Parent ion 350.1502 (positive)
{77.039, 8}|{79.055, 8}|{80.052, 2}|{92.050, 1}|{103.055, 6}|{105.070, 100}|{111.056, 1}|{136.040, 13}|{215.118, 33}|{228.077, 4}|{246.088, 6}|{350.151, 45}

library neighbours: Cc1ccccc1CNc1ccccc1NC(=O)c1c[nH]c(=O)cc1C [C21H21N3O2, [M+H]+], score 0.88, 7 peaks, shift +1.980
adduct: [M+H]+
formula: C20H19N3O3
fragments: 246.088 C12H12N3O3+; 228.077 C12H10N3O2+; 215.118 C13H15N2O+; 136.040 C7H6NO2+; 105.070 C8H9+; 103.055 C8H7+; 79.055 C6H7+; 77.039 C6H5+
smiles: Cc1ccc(Cn2cccc(NC(=O)c3c[nH]c(C)cc3=O)c2=O)cc1
name: 6-methyl-N-{1-[(4-methylphenyl)methyl]-2-oxo-1,2-dihydropyridin-3-yl}-4-oxo-1,4-dihydropyridine-3-carboxamide
instrument: Bruker timsTOF Pro 2
collision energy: stepped 20/40/60 eV
ccs: 186.8
